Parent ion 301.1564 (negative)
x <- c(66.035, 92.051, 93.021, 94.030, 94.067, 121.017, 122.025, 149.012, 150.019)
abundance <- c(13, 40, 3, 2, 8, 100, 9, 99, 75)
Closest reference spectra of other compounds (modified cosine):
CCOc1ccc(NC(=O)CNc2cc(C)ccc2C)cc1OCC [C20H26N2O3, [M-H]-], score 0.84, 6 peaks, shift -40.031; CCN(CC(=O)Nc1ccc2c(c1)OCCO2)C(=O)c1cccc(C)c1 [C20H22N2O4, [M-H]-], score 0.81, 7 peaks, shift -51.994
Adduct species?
[M-H]-
Monoisotopic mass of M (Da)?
302.1630
Formula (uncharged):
C17H22N2O3
Propose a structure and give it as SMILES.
CCOc1ccc(NC(=O)C2(C#N)CCCC2)cc1OCC
Instrument:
Bruker timsTOF Pro 2
Energy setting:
60 eV
Collision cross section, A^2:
182.0
